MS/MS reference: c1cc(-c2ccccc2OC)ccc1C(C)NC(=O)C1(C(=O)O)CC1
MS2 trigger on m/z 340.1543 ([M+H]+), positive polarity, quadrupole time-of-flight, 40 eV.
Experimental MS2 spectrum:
128.045 137 C6H8O3+
178.078 452 C14H10+
181.063 999 C13H9O+
CCS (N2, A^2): 262.1
